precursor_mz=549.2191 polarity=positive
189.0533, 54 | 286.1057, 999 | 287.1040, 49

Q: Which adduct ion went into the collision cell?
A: [2M+Na]+
Q: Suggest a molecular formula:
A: C14H17NO4
Q: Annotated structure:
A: CCOc1ccccc1C(=O)N1CCCC1C(=O)O
Q: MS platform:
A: Bruker timsTOF Pro 2
Q: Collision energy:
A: stepped 20/40/60 eV
Q: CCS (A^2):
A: 217.8
